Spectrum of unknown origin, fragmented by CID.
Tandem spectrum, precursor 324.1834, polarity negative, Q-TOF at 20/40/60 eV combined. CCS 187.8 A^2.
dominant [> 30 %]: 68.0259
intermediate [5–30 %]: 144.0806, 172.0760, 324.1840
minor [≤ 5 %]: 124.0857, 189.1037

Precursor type [M-H]-; M(neutral) = 324.1834 + 1.0073 = 325.1907 Da.
10 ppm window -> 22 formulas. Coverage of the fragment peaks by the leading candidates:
C18H23N5O +1.3 ppm, 100%
C15H24FN5O2 -2.2 ppm, 100%
C16H28N3O2P -3.8 ppm, 100%
Parsimony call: C18H23N5O (+1.3 ppm, RDBE 10) beats C15H24FN5O2, which covers the fragments equally but needs more heteroatom kinds.
Key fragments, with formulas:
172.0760 C11H10NO-, loss of C7H12N4
144.0806 C10H10N-, loss of C8H12N4O
68.0259 C2H2N3-, loss of C16H20N2O
This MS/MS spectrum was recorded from O=C(NCc1ccc(C2CC2)cc1)N1CCCC(n2cncn2)C1, which has the formula C18H23N5O.
